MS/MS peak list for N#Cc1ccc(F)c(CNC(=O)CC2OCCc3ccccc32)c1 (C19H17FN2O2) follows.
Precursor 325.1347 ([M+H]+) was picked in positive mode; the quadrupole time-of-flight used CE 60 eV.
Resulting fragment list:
* 77.040	23
* 79.056	25
* 91.055	19
* 103.055	32
* 105.071	93
* 107.030	4
* 115.055	24
* 133.066	100
* 134.041	18
CCS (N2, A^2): 171.9
